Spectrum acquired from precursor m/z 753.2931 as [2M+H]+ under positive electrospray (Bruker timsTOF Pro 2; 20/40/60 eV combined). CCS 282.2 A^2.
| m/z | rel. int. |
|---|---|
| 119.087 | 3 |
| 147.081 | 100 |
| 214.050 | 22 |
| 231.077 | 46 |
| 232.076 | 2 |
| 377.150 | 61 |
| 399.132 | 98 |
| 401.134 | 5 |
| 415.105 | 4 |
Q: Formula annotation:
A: C22H20N2O4
Q: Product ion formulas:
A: 377.150 C22H21N2O4+, 231.077 C12H11N2O3+, 214.050 C12H8NO3+, 147.081 C10H11O+
Q: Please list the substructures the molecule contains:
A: amide; benzene ring; furan
Q: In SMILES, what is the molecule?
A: Cc1cccc2c1OCCC2NC(=O)c1cccc(NC(=O)c2ccco2)c1
